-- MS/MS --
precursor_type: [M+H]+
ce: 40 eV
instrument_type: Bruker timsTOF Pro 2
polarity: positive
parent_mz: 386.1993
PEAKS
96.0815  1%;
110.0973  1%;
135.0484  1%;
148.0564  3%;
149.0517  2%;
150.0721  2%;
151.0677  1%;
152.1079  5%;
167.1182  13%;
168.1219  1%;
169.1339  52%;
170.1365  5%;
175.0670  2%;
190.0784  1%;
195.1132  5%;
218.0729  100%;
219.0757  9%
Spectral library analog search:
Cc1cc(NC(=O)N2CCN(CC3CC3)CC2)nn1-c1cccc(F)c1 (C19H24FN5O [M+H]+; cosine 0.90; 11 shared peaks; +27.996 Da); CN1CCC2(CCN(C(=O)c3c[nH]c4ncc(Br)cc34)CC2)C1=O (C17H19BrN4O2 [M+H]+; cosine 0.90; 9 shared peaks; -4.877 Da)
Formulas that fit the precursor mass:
C20H24FN5O2 (+1.6 ppm), C20H32FNOS2 (+2.8 ppm), C11H28ClN9O4 (-8.4 ppm); 57 CHNOPSFCl formulas within 10 ppm
Write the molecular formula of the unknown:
C20H24FN5O2
Which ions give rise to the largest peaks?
218.0729 C11H9FN3O+, 169.1339 C9H17N2O+, 167.1182 C9H15N2O+
What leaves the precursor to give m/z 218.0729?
C9H16N2O
In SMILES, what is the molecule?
Cc1cc(NC(=O)N2CCC3(CCN(C)C3=O)CC2)nn1-c1cccc(F)c1
Name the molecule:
N-[1-(3-fluorophenyl)-5-methyl-1H-pyrazol-3-yl]-2-methyl-1-oxo-2,8-diazaspiro[4.5]decane-8-carboxamide
